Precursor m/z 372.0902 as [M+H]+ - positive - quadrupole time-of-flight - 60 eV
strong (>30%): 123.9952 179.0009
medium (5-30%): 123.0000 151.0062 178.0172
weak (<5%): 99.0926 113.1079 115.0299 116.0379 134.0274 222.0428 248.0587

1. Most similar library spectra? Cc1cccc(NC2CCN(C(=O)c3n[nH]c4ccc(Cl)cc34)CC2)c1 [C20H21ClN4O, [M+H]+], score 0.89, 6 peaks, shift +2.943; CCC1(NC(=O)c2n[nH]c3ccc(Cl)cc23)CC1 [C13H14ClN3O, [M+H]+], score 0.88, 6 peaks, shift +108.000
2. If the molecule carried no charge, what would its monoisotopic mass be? 371.0819
3. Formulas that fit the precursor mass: C10H16F6N3O3P (-1.1 ppm), C14H15ClF5N3O (+1.5 ppm), C14H18ClN5O3S (+2.8 ppm); 133 CHNOPSFCl formulas within 10 ppm
4. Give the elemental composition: C14H18ClN5O3S
5. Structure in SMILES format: NS(=O)(=O)CCN1CCN(C(=O)c2n[nH]c3ccc(Cl)cc23)CC1
